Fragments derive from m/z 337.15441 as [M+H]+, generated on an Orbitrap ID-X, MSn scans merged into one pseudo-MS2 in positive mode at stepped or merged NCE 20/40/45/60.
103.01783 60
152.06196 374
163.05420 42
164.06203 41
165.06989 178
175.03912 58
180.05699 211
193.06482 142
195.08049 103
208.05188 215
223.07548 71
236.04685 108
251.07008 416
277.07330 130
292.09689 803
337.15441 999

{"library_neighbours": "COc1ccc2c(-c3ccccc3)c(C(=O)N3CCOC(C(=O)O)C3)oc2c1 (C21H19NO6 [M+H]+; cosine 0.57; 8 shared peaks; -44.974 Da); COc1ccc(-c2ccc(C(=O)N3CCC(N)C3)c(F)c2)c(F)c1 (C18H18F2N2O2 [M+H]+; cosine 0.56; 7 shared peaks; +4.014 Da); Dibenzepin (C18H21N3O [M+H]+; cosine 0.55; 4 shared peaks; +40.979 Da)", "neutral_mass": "336.1474", "candidate_formulas": "C18H22F2N2S (-0.1 ppm), C20H20N2O3 (-0.8 ppm), C8H20F4N8S (+1.1 ppm), C13H26ClN4O2P (-3.1 ppm), C13H17FN8O2 (+3.8 ppm); 26 CHNOPSFCl formulas within 5 ppm", "formula": "C20H20N2O3", "neutral_losses": "C2H7N (dimethylamine or ethylamine) to 292.09689", "rdbe": "12", "smiles": "CN(C)C(C)=Nc1ccc(C(=O)c2coc3ccc(OC)cc23)cc1"}
